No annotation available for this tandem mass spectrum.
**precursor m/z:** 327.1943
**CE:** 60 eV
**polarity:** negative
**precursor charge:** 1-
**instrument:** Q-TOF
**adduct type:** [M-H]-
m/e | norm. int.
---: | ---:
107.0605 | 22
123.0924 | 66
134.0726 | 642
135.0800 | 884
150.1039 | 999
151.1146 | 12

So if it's [M-H]-, the molecule itself is 327.1943 + 1.0073 = 328.2016 Da.
Q: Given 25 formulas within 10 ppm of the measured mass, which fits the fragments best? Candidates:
C17H24N6O +1.3 ppm, 100%
C14H25FN6O2 -2.2 ppm, 100%
C15H29N4O2P -3.8 ppm, 100%
C16H28N2O5 +5.3 ppm, 100%
Both C17H24N6O and C16H28N2O5 annotate the same product ions, yet the formula is C17H24N6O (+1.3 ppm, RDBE 9).
Fragment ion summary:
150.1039 C8H12N3-, loss of C9H11N3O
134.0726 C7H8N3-, loss of C10H15N3O
123.0924 C7H11N2-, loss of C10H12N4O
Compound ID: 1-(2-tert-butylpyrimidin-5-yl)-3-{[2-(dimethylamino)pyridin-3-yl]methyl}urea; molecular formula C17H24N6O; SMILES CN(C)c1ncccc1CNC(=O)Nc1cnc(C(C)(C)C)nc1
